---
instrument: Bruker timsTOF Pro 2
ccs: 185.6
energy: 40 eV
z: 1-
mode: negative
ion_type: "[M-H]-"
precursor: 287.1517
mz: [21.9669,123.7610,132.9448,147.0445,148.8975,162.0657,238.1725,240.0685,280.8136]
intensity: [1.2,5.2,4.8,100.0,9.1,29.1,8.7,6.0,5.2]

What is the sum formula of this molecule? C15H20N4O2. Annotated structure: CCC1(NC(=O)Nc2cc(-c3ccco3)nn2C)CCC1.
